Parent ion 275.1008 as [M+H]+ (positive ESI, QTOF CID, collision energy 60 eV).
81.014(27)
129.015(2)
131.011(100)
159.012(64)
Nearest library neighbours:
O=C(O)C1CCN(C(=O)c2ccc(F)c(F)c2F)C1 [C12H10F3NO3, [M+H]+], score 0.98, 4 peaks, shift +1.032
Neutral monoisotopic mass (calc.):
274.0929
Formulas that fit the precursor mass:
C14H17ClF2O (-0.3 ppm), C12H13F3N2O2 (+2.2 ppm), C17H16ClF (+3.9 ppm), C11H18ClF3O2 (-4.4 ppm), C9H20ClFN2O2S (+6.3 ppm); 26 CHNOPSFCl formulas within 10 ppm
Elemental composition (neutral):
C12H13F3N2O2
What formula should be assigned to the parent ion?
C12H14F3N2O2+
Determine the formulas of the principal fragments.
159.012 C9H2FNO+; 131.011 C6H2F3+
Detected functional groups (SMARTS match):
amide, primary amine, benzene ring, morpholine, aryl fluoride
Give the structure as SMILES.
c1(F)c(F)cc(C(=O)N2CCOC(CN)C2)cc1F
